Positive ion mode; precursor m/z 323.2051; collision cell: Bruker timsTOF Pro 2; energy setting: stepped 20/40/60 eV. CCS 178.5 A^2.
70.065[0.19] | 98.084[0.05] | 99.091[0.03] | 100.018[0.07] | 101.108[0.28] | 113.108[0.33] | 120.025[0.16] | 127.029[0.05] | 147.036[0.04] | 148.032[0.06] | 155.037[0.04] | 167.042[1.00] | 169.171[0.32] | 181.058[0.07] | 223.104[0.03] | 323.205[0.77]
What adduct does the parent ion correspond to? [M+H]+
Which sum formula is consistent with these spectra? C17H24F2N4
Deduce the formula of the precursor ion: C17H25F2N4+
Give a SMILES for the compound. CC(C)C(CNc1c(F)cc(C#N)cc1F)N1CCN(C)CC1
